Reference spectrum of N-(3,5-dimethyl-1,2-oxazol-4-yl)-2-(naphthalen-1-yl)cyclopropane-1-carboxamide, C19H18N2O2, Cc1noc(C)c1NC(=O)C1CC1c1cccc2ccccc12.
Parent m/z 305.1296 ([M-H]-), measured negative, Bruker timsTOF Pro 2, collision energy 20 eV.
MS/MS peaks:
305.130 ... 96 (C19H17N2O2-); 264.104 ... 88; 261.141 ... 29 (C18H17N2-); 249.079 ... 15; 222.093 ... 37; 221.097 ... 19; 220.077 ... 32; 209.097 ... 16; 193.065 ... 9 (C14H9O-); 167.086 ... 14 (C13H11-); 141.071 ... 5 (C11H9-); 139.052 ... 22 (C6H7N2O2-); 138.043 ... 100 (C6H6N2O2-); 123.021 ... 5 (C5H3N2O2-); 111.056 ... 17 (C5H7N2O-); 110.049 ... 22 (C5H6N2O-)
CCS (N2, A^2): 178.1
